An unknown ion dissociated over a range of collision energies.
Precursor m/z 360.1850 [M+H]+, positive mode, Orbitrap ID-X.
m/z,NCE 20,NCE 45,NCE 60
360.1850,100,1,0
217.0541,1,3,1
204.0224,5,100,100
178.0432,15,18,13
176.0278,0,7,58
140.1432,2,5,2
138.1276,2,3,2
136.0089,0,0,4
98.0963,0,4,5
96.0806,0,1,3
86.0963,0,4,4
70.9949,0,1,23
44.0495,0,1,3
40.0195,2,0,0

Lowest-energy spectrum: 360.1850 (C18H26N5OS+) on top. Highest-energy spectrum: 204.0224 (C9H6N3OS+) on top.
Main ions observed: 204.0224 C9H6N3OS+, 178.0432 C8H8N3S+, 176.0278 C8H6N3S+. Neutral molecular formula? C18H25N5OS. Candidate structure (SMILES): Cc1nc(-c2ncccn2)sc1C(=O)NCC1CCCN(C(C)C)C1.
